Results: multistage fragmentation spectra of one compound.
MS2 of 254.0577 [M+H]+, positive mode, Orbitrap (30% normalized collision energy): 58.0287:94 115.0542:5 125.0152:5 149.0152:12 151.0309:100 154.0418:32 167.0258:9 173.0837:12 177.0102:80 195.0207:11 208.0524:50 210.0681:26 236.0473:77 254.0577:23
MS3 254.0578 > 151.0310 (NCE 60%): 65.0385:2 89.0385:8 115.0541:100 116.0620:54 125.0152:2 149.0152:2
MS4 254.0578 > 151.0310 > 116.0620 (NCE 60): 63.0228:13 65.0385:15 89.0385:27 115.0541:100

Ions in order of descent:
C12H13ClNO3+ -(C3H5NO3)-> C9H8Cl+ -(Cl)-> C9H8+
Question: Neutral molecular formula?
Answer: C12H12ClNO3
Question: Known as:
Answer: 2-(3-chlorophenyl)-1-methyl-5-oxopyrrolidine-3-carboxylic acid
Question: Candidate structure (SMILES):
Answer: CN1C(=O)CC(C(=O)O)C1c1cccc(Cl)c1
